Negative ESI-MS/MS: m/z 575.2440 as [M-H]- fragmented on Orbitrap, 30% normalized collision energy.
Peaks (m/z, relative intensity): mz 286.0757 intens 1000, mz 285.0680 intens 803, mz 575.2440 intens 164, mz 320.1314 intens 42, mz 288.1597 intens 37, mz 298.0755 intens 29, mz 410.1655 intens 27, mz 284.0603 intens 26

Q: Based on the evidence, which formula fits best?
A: C30H36N6O4S
Q: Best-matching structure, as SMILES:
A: CCOC(=O)c1cccc(NC(=O)CCCCCCCSc2nnc(Cc3nn(C)c(=O)c4ccccc34)n2C)c1
Q: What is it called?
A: IL-15-IN-1
